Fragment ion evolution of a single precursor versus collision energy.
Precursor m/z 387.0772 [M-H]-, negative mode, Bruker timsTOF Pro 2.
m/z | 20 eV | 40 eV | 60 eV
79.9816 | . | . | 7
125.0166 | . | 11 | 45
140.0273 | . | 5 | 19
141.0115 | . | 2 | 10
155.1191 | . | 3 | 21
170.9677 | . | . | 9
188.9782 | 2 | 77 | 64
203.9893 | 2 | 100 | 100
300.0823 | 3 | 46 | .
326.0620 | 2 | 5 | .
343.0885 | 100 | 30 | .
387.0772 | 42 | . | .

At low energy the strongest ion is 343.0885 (C15H20ClN2O3S-), but at high energy 203.9893 (C7H7ClNO2S-) outgrows it.
1. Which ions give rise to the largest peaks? 343.0885 C15H20ClN2O3S-, 300.0823 C14H19ClNO2S-, 203.9893 C7H7ClNO2S-, 188.9782 C7H6ClO2S-, 155.1191 C8H15N2O-, 125.0166 C7H6Cl-
2. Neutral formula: C16H21ClN2O5S
3. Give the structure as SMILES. Cc1c(C(=O)O)cc(Cl)cc1S(=O)(=O)N1CCCC(CC(N)=O)CC1
